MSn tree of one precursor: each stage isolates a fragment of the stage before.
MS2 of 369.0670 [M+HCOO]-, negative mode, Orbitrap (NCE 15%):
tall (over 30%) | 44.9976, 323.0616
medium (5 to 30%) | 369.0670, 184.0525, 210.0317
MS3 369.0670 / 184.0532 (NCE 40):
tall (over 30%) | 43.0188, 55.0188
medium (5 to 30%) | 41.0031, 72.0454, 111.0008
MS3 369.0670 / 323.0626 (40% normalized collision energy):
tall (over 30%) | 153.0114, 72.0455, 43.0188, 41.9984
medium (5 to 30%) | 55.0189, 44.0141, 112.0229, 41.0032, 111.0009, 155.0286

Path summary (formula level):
C16H18ClN2O4S-, minus C7H7NO3S gives C9H11ClNO-
C16H18ClN2O4S-, minus CH2O2 gives C15H16ClN2O2S-
Formula: C15H17ClN2O2S
Smiles: OC(CCNC(=O)NCc1cccs1)c1cccc(Cl)c1
